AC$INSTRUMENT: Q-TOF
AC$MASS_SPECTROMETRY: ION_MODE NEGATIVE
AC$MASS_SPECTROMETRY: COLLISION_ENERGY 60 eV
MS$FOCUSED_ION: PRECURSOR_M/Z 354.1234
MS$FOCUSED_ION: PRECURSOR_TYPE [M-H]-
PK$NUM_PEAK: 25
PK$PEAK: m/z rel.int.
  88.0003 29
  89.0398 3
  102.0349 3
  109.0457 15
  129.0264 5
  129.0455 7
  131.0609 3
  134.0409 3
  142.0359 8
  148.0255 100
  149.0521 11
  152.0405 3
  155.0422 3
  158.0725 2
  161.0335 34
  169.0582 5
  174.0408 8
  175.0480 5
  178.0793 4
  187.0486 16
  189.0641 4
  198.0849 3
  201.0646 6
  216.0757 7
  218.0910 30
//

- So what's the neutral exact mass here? 355.1308
- Molecular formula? C17H17F4N3O
- Annotated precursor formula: C17H16F4N3O-
- Substructures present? amide, benzene ring, piperidine, imidazole, trifluoromethyl, aryl fluoride
- SMILES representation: FC(F)(F)c1cnc(C2CCCN(C(=O)c3cc(F)ccc3C)C2)[nH]1
